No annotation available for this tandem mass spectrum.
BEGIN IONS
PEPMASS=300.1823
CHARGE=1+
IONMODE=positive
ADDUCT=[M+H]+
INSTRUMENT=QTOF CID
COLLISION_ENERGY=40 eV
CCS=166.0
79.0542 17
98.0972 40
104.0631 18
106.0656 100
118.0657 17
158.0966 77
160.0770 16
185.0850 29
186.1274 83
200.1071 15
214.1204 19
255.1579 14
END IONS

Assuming [M+H]+, what neutral mass results? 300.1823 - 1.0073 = 299.1750 Da.
Candidates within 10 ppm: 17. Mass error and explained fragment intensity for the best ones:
C16H21N5O +1.4 ppm, 100%
C13H22FN5O2 -2.4 ppm, 53%
C14H26N3O2P -4.1 ppm, 50%
C9H26N5O4P +9.3 ppm, 60%
C13H25N5OS -9.9 ppm, 50%
The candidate C16H21N5O wins on explained fragment intensity; error +1.4 ppm, RDBE 9.
Product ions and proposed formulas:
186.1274 C13H16N+, loss of C3H6N4O
158.0966 C11H12N+, loss of C5H10N4O
106.0656 C7H8N+, loss of C9H14N4O
98.0972 C6H12N+, loss of C10H10N4O
79.0542 C6H7+, loss of C10H15N5O
Match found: C16H21N5O / NC(C(=O)N1CCC(Cn2ccnn2)CC1)c1ccccc1
